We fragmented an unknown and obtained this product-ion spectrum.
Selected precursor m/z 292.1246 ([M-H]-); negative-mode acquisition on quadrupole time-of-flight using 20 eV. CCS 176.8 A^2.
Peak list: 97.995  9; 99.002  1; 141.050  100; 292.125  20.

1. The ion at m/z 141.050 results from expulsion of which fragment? C7H9N3O
2. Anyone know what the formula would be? C13H19N5OS
3. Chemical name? 1-[(1,5-dimethyl-1H-pyrazol-4-yl)methyl]-3-[5-(propan-2-yl)-1,3-thiazol-2-yl]urea
4. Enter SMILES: Cc1c(CNC(=O)Nc2ncc(C(C)C)s2)cnn1C
